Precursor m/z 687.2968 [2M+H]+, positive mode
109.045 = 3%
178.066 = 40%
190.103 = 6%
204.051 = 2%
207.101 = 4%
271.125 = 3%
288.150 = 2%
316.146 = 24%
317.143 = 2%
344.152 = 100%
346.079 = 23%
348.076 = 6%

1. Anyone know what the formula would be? C17H18FN5O2
2. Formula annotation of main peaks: 344.152 C17H19FN5O2+
3. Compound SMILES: O=C1NCC2C1CCCN2C(=O)c1cn(Cc2cccc(F)c2)nn1
4. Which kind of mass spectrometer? Bruker timsTOF Pro 2
5. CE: 40 eV
6. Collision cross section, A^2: 249.1
